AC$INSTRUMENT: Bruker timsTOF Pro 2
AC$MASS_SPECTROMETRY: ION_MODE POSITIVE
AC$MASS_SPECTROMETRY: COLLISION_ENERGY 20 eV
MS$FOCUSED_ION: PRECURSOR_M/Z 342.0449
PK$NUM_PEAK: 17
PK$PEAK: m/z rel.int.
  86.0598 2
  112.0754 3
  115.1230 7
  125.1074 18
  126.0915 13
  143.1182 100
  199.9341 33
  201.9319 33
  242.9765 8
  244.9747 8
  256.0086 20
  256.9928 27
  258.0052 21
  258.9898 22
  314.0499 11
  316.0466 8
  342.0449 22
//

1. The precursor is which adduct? [M+H]+
2. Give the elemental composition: C13H16BrN3O3
3. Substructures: amide; lactam; pyridine; piperazine; aryl bromide
4. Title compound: 4-(5-bromo-6-oxo-1,6-dihydropyridine-3-carbonyl)-1,3,3-trimethylpiperazin-2-one
5. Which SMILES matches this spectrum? CN1CCN(C(=O)c2c[nH]c(=O)c(Br)c2)C(C)(C)C1=O
